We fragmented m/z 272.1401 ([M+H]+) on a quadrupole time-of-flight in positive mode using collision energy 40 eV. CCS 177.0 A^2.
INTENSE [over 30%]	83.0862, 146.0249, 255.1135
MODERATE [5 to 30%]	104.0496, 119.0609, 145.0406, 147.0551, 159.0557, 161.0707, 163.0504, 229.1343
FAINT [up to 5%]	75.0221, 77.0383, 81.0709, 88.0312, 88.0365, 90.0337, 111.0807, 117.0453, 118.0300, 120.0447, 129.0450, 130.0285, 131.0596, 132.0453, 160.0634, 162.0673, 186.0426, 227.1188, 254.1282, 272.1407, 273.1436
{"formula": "C15H17N3O2", "smiles": "NC(=O)c1ccc(-c2noc(CC3CCCC3)n2)cc1"}
